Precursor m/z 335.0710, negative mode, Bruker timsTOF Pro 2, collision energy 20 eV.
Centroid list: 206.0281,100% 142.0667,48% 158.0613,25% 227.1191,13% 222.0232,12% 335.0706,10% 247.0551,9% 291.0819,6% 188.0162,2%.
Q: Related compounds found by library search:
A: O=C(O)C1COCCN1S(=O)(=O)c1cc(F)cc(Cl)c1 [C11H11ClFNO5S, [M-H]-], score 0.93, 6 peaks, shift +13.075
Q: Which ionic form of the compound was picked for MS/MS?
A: [M-H]-
Q: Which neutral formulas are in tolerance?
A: C15H16N2O5S (+0.8 ppm), C10H14ClF5N4O (+1.9 ppm), C13H18FO7P (+2.6 ppm), C11H10ClFN10 (+6.0 ppm); 102 CHNOPSFCl formulas within 10 ppm
Q: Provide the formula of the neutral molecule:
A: C15H16N2O5S
Q: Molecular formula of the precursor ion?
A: C15H15N2O5S-
Q: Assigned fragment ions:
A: 247.0551 C12H11N2O2S-, 206.0281 C10H8NO2S-, 142.0667 C10H8N-
Q: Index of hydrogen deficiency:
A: 9
Q: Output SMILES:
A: Cc1ccc2ncccc2c1S(=O)(=O)N1CCOCC1C(=O)O
